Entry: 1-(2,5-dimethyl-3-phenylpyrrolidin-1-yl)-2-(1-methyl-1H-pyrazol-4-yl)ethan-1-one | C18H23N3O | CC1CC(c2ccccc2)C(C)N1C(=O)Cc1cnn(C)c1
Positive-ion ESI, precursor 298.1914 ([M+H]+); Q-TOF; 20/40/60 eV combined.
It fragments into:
m/z	INTENSITY %	label
298.1921	100	C18H24N3O+
95.0610	28	C5H7N2+
117.0705	20	C9H9+
123.0560	15	C6H7N2O+
176.1442	14	C12H18N+
159.1176	9	C12H15+
91.0549	8	C7H7+
115.0549	7	C9H7+
140.0822	4	C6H10N3O+
105.0705	3	C8H9+
Collision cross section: 173.6
